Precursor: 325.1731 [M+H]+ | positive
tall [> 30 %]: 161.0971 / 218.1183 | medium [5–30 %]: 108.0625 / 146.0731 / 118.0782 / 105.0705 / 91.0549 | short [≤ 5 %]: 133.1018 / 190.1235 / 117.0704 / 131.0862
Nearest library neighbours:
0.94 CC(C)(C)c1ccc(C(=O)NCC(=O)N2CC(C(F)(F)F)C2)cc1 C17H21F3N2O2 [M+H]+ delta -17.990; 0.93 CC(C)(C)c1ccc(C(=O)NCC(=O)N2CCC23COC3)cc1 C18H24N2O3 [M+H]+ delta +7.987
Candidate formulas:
C14H23F3N2O3 (-0.8 ppm), C17H22F2N2O2 (+2.7 ppm), C7H20F4N8O2 (+4.0 ppm), C12H25FN4O3S (+8.3 ppm); 32 CHNOPSFCl formulas within 10 ppm
What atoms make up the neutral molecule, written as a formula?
C17H22F2N2O2
Annotate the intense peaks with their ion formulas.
218.1183 C13H16NO2+; 146.0731 C10H10O+; 108.0625 C4H8F2N+
Interpret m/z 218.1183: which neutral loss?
C4H7F2N
Please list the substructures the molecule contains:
amide, benzene ring
Annotation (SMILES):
CC(C)(C)c1ccc(C(=O)NCC(=O)N2CCC2C(F)F)cc1
Which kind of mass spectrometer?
Bruker timsTOF Pro 2
Collision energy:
stepped 20/40/60 eV
CCS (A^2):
255.1
